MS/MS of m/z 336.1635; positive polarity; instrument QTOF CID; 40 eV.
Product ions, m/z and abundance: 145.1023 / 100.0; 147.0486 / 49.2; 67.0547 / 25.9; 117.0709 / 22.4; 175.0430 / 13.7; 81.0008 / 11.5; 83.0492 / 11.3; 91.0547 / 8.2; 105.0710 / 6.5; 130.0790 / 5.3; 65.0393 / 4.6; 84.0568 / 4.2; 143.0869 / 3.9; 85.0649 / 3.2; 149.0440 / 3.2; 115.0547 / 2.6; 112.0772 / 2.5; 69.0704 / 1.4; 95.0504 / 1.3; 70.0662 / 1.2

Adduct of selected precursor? [M+H]+. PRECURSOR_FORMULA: C18H26NO3S+. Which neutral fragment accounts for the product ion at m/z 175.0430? C11H15N. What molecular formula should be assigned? C18H25NO3S. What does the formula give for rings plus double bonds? 7. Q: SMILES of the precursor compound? CC1(NC(=O)CC2(CS(C)(=O)=O)CC2)CCc2ccccc2C1.
